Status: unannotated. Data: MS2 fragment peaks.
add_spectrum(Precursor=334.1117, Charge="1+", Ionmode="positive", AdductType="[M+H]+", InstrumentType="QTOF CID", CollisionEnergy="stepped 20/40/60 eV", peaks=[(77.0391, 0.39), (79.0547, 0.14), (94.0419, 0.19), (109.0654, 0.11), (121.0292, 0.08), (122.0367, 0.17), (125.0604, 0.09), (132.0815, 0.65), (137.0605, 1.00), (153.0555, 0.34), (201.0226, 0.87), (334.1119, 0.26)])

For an [M+H]+ ion, the uncharged species has mass 334.1117 - 1.0073 = 333.1044 Da.
Formula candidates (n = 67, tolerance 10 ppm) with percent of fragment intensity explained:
C10H19N7O2S2 +0.8 ppm, 100%
C12H14F3N5O3 -1.4 ppm, 100%
C15H13F2N5O2 +2.1 ppm, 100%
C17H19NO4S +2.8 ppm, 100%
C13H19NO9 -4.7 ppm, 100%
The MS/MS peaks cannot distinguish C17H19NO4S from C13H19NO9. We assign C17H19NO4S (+2.8 ppm error, RDBE 9).
Diagnostic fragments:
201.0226 C8H9O4S+, loss of C9H11N
137.0605 C8H9O2+, loss of C9H11NO2S
132.0815 C9H10N+, loss of C8H10O4S
94.0419 C6H6O+, loss of C11H14NO3S
77.0391 C6H5+, loss of C11H15NO4S; phenyl
Match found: C17H19NO4S / COc1ccc(S(=O)(=O)N2CCc3ccccc3C2)cc1OC
